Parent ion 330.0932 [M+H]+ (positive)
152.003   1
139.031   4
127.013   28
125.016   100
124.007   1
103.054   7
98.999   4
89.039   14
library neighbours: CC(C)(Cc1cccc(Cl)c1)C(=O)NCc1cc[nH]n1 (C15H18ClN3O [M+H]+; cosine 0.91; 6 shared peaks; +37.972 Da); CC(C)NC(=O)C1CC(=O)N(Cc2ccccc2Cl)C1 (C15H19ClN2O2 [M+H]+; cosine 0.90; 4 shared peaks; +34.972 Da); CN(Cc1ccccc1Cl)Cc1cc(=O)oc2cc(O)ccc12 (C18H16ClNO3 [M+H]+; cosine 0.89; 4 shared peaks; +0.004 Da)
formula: C15H20ClNO3S
diagnostic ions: 125.016 = chlorobenzyl
name: 2-(3-chlorophenyl)-1-(3-methanesulfonylazetidin-1-yl)-3-methylbutan-1-one
smiles: CC(C)C(C(=O)N1CC(S(C)(=O)=O)C1)c1cccc(Cl)c1
instrument: Bruker timsTOF Pro 2
collision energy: 60 eV
ccs: 175.7
